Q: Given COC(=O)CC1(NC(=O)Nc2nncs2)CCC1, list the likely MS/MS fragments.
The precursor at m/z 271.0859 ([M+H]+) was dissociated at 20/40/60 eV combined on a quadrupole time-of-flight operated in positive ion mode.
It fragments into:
strong (>30%): 102.013 [C2H4N3S+] 127.076 [C7H11O2+] 127.992 [C3H2N3OS+] 144.102 [C7H14NO2+]
medium (5-30%): 85.065 [C5H9O+] 95.050 [C6H7O+]
weak (<5%): 69.009 84.986 [C2HN2S+] 85.970
